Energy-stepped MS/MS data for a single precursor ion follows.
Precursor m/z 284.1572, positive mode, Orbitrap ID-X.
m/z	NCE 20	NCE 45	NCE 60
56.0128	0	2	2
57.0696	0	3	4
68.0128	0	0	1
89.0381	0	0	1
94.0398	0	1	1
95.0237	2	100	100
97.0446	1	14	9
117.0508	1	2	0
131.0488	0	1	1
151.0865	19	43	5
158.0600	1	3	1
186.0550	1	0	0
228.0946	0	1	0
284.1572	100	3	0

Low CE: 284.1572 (C14H20F2N3O+) most intense. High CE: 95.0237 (C4H3N2O+) most intense.
The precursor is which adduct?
[M+H]+
What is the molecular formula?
C14H19F2N3O
Proposed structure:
CC(C)Cn1cc(C(=O)N2CC3(C2)CC(F)(F)C3)cn1
